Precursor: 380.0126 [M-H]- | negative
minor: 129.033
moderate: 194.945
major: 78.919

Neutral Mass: 381.0212
Formula: C16H16BrNO5
Precursor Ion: C16H15BrNO5-
Diagnostic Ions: 78.919 = bromide
Smiles: O=C(O)CN(C(=O)c1cc2cc(Br)ccc2o1)C1CCOCC1
Instrument: Bruker timsTOF Pro 2
Collision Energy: 60 eV
Ccs: 185.9
